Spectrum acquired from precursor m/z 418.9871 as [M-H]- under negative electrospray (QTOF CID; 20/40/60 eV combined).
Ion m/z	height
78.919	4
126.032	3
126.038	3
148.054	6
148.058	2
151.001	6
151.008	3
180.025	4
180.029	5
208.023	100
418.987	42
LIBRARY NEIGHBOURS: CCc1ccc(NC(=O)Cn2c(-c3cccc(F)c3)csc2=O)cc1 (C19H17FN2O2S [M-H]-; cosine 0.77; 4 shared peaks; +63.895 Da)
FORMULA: C18H14BrFN2O2S
DIAGNOSTIC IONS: 78.919 = bromide
SMILES: Cc1cc(NC(=O)Cn2c(-c3ccc(F)cc3)csc2=O)ccc1Br
